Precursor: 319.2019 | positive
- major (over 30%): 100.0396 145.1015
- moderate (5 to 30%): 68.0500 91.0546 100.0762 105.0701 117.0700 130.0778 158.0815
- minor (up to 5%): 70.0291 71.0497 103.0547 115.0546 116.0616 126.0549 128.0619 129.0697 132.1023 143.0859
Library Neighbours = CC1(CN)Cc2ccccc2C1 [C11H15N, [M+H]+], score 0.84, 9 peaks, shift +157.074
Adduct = [M+H]+
Formula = C18H26N2O3
Name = (3R,4S)-3,4-dimethoxy-N-(4-methyl-1,2,3,4-tetrahydronaphthalen-1-yl)pyrrolidine-1-carboxamide
Smiles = COC1CN(C(=O)NC2CCC(C)c3ccccc32)CC1OC
Instrument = Bruker timsTOF Pro 2
Collision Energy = 40 eV
Ccs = 178.1
